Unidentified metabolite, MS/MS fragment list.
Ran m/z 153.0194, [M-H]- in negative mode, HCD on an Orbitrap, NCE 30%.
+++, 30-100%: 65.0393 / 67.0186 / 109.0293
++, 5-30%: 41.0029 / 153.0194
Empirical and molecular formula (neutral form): C7H6O4. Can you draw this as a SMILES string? O=C(O)c1ccc(O)cc1O. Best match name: 2,4-dihydroxybenzoic acid. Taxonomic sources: Olea europaea.
